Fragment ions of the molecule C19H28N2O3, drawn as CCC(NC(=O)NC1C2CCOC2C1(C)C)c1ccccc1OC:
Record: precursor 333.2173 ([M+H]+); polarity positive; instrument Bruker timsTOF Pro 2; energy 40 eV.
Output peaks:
**W (≤ 5 %)** 93.071 [C7H9+], 125.097 [C8H13O+]
**M (5–30 %)** 91.055 [C7H7+], 149.096 [C10H13O+]
**S (> 30 %)** 121.065 [C8H9O+]
Ion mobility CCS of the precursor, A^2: 181.3
